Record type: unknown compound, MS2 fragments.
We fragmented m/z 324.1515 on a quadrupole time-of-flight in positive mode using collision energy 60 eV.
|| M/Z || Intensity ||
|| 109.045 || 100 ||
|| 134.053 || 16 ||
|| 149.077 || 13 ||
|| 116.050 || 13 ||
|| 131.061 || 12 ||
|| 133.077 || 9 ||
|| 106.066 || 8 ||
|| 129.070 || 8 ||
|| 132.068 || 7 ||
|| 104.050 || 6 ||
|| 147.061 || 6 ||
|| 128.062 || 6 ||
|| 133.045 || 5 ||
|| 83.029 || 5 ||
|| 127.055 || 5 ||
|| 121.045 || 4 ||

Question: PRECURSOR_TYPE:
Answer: [M+H]+
Question: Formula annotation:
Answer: C19H18FN3O
Question: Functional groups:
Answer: urea, benzene ring, indole, pyrrolidine, aryl fluoride
Question: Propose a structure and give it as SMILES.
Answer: O=C(Nc1ccc2[nH]ccc2c1)N1CCCC1c1ccc(F)cc1
